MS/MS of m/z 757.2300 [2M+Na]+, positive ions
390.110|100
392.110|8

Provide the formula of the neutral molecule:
C16H21N3O5S
Formula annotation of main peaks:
390.110 C16H21N3NaO5S+
Instrument:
Bruker timsTOF Pro 2
CE:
60 eV
CCS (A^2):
259.8
